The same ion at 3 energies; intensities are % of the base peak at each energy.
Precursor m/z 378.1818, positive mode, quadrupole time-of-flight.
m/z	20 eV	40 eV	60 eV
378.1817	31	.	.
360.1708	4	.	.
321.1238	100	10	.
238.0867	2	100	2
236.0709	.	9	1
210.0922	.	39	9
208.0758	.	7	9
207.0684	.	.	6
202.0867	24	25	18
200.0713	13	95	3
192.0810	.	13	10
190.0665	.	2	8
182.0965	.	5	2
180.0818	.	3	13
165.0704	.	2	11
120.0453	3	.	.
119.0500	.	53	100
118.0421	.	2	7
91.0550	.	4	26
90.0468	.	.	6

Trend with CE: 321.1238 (C19H17N2O3+) dominant early, 119.0500 (C8H7O+) dominant late.
ADDUCT	[M+H]+
FRAGMENTS	321.1238 C19H17N2O3+, 238.0867 C15H12NO2+, 210.0922 C14H12NO+, 202.0867 C12H12NO2+, 200.0713 C12H10NO2+, 192.0810 C14H10N+, 180.0818 C13H10N+, 119.0500 C8H7O+
FORMULA	C22H23N3O3
NAME	N-cyclopropyl-3-{3-[(2-oxopyrrolidin-1-yl)methyl]benzamido}benzamide
SMILES	O=C(Nc1cccc(C(=O)NC2CC2)c1)c1cccc(CN2CCCC2=O)c1
